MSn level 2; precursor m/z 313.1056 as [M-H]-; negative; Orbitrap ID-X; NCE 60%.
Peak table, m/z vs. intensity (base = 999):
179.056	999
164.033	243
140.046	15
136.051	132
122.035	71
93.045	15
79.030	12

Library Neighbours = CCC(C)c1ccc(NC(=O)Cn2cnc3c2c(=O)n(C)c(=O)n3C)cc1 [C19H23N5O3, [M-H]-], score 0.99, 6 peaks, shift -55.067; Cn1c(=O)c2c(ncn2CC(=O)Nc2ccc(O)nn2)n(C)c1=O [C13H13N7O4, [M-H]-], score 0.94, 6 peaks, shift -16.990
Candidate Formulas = C16H17F3O3 (-0.3 ppm), C14H14N6O3 (+0.4 ppm), C13H27ClO2S2 (-3.9 ppm), C9H14F4N6O2 (+4.6 ppm), C12H19N4O4P (-4.8 ppm); 29 CHNOPSFCl formulas within 5 ppm
Formula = C14H14N6O3
Smiles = c1cnccc1NC(=O)Cn1cnc2c1c(=O)n(C)c(=O)n2C
